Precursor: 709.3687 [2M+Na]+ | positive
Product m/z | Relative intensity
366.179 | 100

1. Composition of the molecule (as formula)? C19H25N3O3
2. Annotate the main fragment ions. 366.179 C19H25N3NaO3+
3. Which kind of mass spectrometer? Bruker timsTOF Pro 2
4. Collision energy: 20 eV
5. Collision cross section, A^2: 257.6
